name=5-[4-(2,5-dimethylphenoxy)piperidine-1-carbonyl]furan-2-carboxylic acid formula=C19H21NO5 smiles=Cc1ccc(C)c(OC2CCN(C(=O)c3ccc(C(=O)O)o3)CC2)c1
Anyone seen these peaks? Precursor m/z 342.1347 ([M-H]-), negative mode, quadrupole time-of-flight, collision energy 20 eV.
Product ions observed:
# S, over 30%
121.0660 298.1448
# M, 5 to 30%
256.1348
# W, up to 5%
176.0729
Ion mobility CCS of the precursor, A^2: 196.0
